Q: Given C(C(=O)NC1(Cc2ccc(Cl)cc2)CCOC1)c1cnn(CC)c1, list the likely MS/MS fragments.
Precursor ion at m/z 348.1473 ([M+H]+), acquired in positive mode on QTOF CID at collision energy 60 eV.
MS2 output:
strong (>30%): 81.045 [C4H5N2+] 109.076 [C6H9N2+] 125.016 [C7H6Cl+]
medium (5-30%): 89.039 [C7H5+] 99.000 141.070 [C11H9+] 142.078 [C11H10+]
weak (<5%): 115.054 [C9H7+] 129.070 [C10H9+] 130.078 [C10H10+] 137.071 [C7H9N2O+]
Collision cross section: 178.3
